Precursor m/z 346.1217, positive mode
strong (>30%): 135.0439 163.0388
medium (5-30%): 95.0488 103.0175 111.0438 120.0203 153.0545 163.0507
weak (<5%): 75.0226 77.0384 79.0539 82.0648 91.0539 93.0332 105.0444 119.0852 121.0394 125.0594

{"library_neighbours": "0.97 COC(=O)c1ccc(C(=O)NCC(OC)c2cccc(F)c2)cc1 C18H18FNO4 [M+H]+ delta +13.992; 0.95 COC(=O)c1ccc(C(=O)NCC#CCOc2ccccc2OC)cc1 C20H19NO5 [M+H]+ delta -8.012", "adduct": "[M+H]+", "formula": "C17H19N3O3S", "fragments": "163.0388 C9H7O3+; 135.0439 C8H7O2+; 103.0175 C7H3O+; 95.0488 C6H7O+", "smiles": "c1(C(=O)N2CCC(c3nnc(C)s3)CC2)ccc(C(=O)OC)cc1", "instrument": "Orbitrap ID-X", "collision_energy": "NCE 60"}
